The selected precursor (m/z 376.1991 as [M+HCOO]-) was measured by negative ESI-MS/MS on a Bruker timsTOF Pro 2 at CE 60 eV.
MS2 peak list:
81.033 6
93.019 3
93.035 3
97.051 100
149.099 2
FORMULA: C17H25N5O2
RDBE: 8
GROUPS: urea, benzene ring
SMILES: CCn1cnnc1CNC(=O)NCc1ccc(OCC(C)C)cc1
